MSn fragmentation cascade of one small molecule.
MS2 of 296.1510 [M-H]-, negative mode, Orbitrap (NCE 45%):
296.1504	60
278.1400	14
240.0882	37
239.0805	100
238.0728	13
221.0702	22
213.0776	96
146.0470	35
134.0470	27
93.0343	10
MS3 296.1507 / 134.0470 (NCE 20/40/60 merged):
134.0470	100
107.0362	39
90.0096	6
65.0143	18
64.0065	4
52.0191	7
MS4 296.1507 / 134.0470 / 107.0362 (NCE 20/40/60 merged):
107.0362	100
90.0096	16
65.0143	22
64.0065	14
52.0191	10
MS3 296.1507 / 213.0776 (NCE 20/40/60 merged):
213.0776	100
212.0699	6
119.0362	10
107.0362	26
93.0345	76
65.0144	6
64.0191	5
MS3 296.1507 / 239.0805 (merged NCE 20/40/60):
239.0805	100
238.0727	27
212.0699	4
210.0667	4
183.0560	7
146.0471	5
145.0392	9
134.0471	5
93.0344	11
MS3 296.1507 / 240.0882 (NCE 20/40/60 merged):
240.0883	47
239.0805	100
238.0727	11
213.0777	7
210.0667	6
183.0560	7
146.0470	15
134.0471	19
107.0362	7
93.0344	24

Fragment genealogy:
C16H18N5O-, minus C11H14O gives C5H4N5-, minus CHN gives C4H3N4-
C16H18N5O-, minus C4H9 gives C12H9N5O-
C16H18N5O-, minus C4H8 gives C12H10N5O-
{"formula": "C16H19N5O", "smiles": "C(C)(C)(C)n1nc(Cc2ccccc2O)c2c(N)ncnc21", "name": "2OH-BNPP1"}
